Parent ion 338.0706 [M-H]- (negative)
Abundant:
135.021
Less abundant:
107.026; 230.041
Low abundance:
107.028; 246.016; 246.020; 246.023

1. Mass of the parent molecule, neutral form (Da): 339.0775
2. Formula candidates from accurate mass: C18H14ClN3O2 (+1.2 ppm), C14H7F2N9 (-4.0 ppm), C7H20F2N5O2PS2 (+4.3 ppm), C8H17F3N3O6P (-8.3 ppm); 87 CHNOPSFCl formulas within 10 ppm
3. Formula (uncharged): C18H14ClN3O2
4. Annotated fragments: 135.021 C6H3N2O2-, 107.026 C5H3N2O-
5. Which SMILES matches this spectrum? O=C(Nc1ncccc1OCc1ccncc1)c1ccc(Cl)cc1
6. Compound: 4-chloro-N-{3-[(pyridin-4-yl)methoxy]pyridin-2-yl}benzamide
7. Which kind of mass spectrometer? Bruker timsTOF Pro 2
8. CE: 40 eV
9. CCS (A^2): 179.2
